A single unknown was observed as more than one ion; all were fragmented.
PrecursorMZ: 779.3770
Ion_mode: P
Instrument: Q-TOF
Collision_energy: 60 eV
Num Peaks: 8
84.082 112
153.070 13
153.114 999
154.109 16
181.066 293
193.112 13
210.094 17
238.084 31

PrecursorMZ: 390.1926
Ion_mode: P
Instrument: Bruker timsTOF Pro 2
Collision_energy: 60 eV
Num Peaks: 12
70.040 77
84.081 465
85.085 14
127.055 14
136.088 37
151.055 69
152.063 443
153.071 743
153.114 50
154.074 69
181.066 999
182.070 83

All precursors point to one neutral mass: 389.1849 from 779.3770 as [2M+H]+; 389.1853 from 390.1926 as [M+H]+.
Formula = C22H23N5O2
Fragments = from the [2M+H]+ precursor, 181.066 C13H9O+; 153.114 C7H13N4+; 84.082 C5H10N+
Smiles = O=C(NCC(=O)N1CCCCC1c1nc[nH]n1)c1ccc(-c2ccccc2)cc1
